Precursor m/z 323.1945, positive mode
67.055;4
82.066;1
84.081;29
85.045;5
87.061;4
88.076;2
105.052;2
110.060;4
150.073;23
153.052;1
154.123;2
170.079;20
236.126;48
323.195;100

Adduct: [M+H]+
Formula: C15H25F3N2O2
Smiles: CC(C)(CC(=O)NC1CCCC1N1CCC(O)C1)C(F)(F)F
Instrument: Bruker timsTOF Pro 2
Collision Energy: 20/40/60 eV combined
Ccs: 170.7
